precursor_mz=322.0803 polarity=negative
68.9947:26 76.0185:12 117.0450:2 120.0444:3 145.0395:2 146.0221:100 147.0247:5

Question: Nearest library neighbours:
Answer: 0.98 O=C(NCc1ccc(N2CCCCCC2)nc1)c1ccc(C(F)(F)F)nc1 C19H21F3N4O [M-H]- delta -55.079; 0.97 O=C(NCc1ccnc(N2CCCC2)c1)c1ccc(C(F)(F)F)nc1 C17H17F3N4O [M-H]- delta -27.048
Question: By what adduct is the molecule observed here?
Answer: [M-H]-
Question: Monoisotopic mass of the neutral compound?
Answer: 323.0882
Question: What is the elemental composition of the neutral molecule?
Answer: C15H12F3N3O2
Question: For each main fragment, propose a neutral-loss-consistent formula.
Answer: 146.0221 C6H3F3N-, 120.0444 C7H6NO-, 76.0185 C5H2N-, 68.9947 CF3-
Question: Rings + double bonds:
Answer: 10
Question: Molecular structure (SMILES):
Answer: O=C(Nc1cnc2c(c1)COCC2)c1ccc(C(F)(F)F)nc1
Question: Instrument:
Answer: Bruker timsTOF Pro 2
Question: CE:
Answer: 60 eV
Question: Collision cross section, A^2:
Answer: 182.3
